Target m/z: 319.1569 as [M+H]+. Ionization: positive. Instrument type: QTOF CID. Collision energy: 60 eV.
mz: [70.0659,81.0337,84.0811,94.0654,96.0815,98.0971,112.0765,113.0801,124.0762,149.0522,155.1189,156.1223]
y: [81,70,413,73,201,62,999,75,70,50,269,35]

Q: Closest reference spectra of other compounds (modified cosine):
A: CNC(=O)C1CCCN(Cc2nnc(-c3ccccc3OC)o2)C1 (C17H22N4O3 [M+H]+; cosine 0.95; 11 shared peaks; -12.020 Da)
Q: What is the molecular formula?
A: C16H19FN4O2
Q: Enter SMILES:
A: CNC(=O)C1CCCN(Cc2nc(-c3ccc(F)cc3)no2)C1
